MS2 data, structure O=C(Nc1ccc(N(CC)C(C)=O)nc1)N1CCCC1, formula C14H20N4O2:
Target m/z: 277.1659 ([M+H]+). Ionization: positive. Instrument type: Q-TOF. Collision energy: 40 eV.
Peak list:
<peak mz="70.0654" i="5"/> (C4H8N+), <peak mz="72.0809" i="5"/> (C4H10N+), <peak mz="119.0242" i="3"/> (C6H3N2O+), <peak mz="135.0431" i="6"/>, <peak mz="136.0511" i="33"/> (C6H6N3O+), <peak mz="162.0669" i="2"/> (C8H8N3O+), <peak mz="164.0827" i="100"/> (C8H10N3O+), <peak mz="206.0929" i="8"/> (C10H12N3O2+)
Ion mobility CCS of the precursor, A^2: 167.4
